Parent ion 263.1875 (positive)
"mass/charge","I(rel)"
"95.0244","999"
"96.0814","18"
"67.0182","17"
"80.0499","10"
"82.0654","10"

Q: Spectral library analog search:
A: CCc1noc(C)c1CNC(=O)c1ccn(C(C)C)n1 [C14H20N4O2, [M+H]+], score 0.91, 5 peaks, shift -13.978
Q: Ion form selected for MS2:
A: [M+H]+
Q: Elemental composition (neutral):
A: C14H22N4O
Q: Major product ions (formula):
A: 95.0244 C4H3N2O+
Q: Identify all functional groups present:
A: amide; tertiary amine; pyrrolidine; pyrazole
Q: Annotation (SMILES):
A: CC(C)n1nccc1C(=O)N1CCC2(CN(C)C2)C1
Q: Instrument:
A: Bruker timsTOF Pro 2
Q: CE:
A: 60 eV
